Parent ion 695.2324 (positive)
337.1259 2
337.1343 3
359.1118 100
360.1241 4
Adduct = [2M+Na]+
Neutral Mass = 336.1222
Formula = C18H16N4O3
Instrument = Bruker timsTOF Pro 2
Collision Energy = 20 eV
Ccs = 256.9
